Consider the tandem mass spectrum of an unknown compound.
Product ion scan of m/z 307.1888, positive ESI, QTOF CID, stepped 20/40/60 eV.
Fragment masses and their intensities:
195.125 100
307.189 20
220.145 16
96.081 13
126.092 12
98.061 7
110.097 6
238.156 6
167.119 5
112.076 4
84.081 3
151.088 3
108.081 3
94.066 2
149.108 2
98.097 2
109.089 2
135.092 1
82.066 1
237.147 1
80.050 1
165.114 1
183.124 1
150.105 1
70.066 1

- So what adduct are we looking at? [M+H]+
- Formula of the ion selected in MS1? C14H23N6O2+
- What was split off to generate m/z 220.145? C2H5N3O
- Diagnostic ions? 84.081 = tetrahydropyridinium (piperidine type)
- Formula: C14H22N6O2
- What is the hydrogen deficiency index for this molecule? 7
- What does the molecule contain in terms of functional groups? alcohol, tertiary amine, piperidine
- Which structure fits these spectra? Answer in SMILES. CCCc1nc(CN2CCCC(O)(Cn3ccnn3)C2)no1
